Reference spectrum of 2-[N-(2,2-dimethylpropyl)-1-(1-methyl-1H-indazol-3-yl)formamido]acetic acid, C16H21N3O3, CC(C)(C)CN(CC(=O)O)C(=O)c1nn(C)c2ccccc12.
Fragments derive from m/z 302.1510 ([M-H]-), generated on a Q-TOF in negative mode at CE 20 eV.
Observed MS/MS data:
| m/z | rel. int. | ion |
|---|---|---|
| 302.151 | 629 | C16H20N3O3- |
| 258.162 | 177 | C15H20N3O- |
| 240.150 | 110 | C15H18N3- |
| 187.076 | 46 |  |
| 173.073 | 20 | C10H9N2O- |
| 131.061 | 999 | C8H7N2- |
| 102.033 | 29 | C7H4N- |
